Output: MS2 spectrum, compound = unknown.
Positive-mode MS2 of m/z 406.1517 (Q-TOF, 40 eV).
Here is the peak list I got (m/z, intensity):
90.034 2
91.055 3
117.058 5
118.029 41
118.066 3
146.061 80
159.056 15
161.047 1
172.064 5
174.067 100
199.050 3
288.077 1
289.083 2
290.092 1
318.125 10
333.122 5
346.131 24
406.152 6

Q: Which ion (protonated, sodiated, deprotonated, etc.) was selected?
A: [M+H]+
Q: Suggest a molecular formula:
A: C21H19N5O4
Q: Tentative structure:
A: CCn1nnc2cc(C(=O)Nc3ccc(OCC(=O)OC)c4ncccc34)ccc21
